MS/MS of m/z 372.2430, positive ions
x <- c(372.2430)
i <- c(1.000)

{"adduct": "[M]+", "formula": "C25H30N3+", "instrument": "Orbitrap ID-X", "collision_energy": "NCE 20%"}
